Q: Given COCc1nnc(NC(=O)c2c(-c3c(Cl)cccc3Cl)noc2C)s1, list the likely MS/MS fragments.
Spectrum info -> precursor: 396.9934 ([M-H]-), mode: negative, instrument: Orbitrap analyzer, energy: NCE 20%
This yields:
- abundant (over 30%): 361.0164 [C15H10ClN4O3S-], 396.9933 [C15H11Cl2N4O3S-]
- less abundant (5 to 30%): 258.0071, 328.9601
